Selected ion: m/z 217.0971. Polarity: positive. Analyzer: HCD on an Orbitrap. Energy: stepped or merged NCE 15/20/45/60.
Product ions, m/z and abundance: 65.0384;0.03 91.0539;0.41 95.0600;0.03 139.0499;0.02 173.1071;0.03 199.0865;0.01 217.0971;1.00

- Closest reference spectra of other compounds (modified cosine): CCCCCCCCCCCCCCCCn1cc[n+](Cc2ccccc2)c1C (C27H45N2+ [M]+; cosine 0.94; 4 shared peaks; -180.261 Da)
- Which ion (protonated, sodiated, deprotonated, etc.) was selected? [M+H]+
- Possible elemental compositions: C12H12N2O2 (-0.3 ppm), C9H16ClF3 (+2.6 ppm), C7H15F3N2S (-4.5 ppm); 4 CHNOPSFCl formulas within 5 ppm
- Which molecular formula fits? C12H12N2O2
- What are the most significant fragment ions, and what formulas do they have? 91.0539 C7H7+
- Signature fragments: 91.0539 = benzyl/tropylium
- Number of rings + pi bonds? 8
- Structure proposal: Cn1ncc(C(=O)O)c1Cc1ccccc1
